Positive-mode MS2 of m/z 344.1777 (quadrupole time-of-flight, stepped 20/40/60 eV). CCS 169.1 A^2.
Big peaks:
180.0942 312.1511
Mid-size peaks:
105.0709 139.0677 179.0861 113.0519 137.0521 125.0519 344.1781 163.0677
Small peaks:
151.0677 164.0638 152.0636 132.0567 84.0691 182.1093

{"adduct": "[M+H]+", "formula": "C19H22FN3O2", "name": "1-[4-(3-fluoropyridin-2-yl)piperazin-1-yl]-2-[3-(methoxymethyl)phenyl]ethan-1-one", "smiles": "C(C(=O)N1CCN(c2ncccc2F)CC1)c1cccc(COC)c1"}
